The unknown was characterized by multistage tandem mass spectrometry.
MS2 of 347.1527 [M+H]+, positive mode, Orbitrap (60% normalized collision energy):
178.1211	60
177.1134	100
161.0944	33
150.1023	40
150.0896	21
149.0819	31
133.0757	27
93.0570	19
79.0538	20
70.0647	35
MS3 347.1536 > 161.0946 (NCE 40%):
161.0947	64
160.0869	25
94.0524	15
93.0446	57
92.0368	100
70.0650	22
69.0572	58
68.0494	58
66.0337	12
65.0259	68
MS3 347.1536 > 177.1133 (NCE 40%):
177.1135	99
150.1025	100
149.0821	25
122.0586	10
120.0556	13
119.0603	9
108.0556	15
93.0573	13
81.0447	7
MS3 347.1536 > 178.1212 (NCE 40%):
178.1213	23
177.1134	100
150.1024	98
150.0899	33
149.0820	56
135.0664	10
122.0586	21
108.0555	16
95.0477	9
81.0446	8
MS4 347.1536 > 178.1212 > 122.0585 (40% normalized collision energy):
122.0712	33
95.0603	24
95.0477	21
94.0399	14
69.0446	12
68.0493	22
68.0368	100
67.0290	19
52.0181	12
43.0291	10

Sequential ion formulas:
C17H23N4O2S+ -(C8H12NO2S)-> C9H11N3+
C17H23N4O2S+ -(C8H10O2S)-> C9H13N4+
C17H23N4O2S+ -(C8H9O2S)-> C9H14N4+ -(C4H8)-> C5H6N4+
{"formula": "C17H22N4O2S", "smiles": "CCc1ccc(S(=O)(=O)NCc2nccc(N3CCCC3)n2)cc1"}
